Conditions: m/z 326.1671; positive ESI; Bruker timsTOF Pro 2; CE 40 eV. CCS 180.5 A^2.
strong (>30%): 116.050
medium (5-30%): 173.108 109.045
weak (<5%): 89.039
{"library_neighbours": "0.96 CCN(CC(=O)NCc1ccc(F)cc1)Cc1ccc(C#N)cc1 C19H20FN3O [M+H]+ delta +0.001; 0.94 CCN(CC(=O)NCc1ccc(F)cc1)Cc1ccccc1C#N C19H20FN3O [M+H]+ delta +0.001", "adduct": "[M+H]+", "neutral_mass": "325.1590", "formula": "C19H20FN3O", "fragments": "116.050 C8H6N+, 109.045 C7H6F+", "smiles": "CCN(CC(=O)NCc1ccc(F)cc1)Cc1cccc(C#N)c1"}
